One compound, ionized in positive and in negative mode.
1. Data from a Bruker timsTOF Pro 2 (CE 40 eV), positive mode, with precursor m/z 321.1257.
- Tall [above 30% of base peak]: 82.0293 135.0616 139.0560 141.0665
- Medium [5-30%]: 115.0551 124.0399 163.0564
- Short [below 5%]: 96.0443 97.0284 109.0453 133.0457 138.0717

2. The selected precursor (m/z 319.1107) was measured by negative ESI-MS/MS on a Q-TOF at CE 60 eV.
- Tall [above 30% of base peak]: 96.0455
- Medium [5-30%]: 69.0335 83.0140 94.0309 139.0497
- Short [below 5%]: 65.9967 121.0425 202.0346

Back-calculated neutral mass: 320.1184 from 321.1257 as [M+H]+; 320.1180 from 319.1107 as [M-H]-.
Formula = C16H17FN2O4
Fragments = from the [M+H]+ precursor, 163.0564 C10H8FO+; 139.0560 C8H8FO+; 135.0616 C9H8F+; 82.0293 C4H4NO+
Smiles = Cc1noc(C)c1C(=O)NC(C)(CC(=O)O)c1cccc(F)c1
